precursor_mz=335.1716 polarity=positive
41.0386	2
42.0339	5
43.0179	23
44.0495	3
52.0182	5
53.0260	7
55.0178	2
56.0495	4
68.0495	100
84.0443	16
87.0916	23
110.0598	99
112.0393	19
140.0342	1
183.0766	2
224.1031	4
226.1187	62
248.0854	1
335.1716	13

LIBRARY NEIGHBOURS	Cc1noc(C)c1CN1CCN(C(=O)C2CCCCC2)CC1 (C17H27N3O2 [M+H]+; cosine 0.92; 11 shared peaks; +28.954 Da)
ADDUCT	[M+H]+
FORMULA	C16H22N4O4
GROUPS	amide, imide, tertiary amine, piperazine
SMILES	Cc1noc(C)c1CN1CCN(C(=O)CN2C(=O)CCC2=O)CC1
INSTRUMENT	Orbitrap ID-X, MSn scans merged into one pseudo-MS2
COLLISION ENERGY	NCE 20/30/40/60 merged
